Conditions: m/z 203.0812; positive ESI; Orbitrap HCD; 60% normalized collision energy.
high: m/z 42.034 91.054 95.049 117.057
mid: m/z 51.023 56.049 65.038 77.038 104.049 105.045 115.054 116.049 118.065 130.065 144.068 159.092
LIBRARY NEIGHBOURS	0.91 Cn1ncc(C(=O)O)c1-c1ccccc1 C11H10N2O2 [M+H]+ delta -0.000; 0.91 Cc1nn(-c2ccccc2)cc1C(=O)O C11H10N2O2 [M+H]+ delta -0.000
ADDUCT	[M+H]+
CANDIDATE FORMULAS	C11H10N2O2 (-1.5 ppm), C8H14ClF3 (+1.5 ppm), C6H11ClN6 (+2.7 ppm), C6H10F4N2O (+4.9 ppm)
FORMULA	C11H10N2O2
PRECURSOR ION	C11H11N2O2+
NEUTRAL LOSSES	CO2 (carbon dioxide) to 159.092
GROUPS	carboxylic acid, benzene ring, pyrazole
SMILES	Cn1nc(-c2ccccc2)cc1C(=O)O
NAME	1-methyl-3-phenyl-1H-pyrazole-5-carboxylic acid
